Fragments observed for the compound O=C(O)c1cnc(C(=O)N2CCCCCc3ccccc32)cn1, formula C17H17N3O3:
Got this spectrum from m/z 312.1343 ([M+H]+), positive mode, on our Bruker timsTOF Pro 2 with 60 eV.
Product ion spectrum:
above 30% of base peak: 79.0301 [C4H3N2+] 106.0653 [C7H8N+] 115.0550 [C9H7+] 116.0500 [C8H6N+] 117.0573 [C8H7N+] 118.0652 [C8H8N+] 129.0700 [C10H9+] 130.0657 [C9H8N+] 131.0724 132.0808 [C9H10N+] 140.0499 [C10H6N+] 146.0972 [C10H12N+]
5-30%: 67.0299 91.0546 [C7H7+] 95.0244 [C4H3N2O+] 128.0504 [C9H6N+]
Collision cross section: 171.3
